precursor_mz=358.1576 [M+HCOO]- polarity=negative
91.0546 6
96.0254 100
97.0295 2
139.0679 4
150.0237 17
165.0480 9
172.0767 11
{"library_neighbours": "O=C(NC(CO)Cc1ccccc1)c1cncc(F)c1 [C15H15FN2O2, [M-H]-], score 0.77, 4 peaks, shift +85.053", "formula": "C18H20FN3O", "fragments": "172.0767 C11H10NO-, 165.0480 C8H6FN2O-, 150.0237 C7H3FN2O-, 139.0679 C7H8FN2-, 96.0254 C5H3FN-, 91.0546 C7H7-", "smiles": "CC(NC(=O)NCC1CC1c1ccccc1)c1cncc(F)c1", "instrument": "Bruker timsTOF Pro 2", "collision_energy": "40 eV", "ccs": "187.8"}
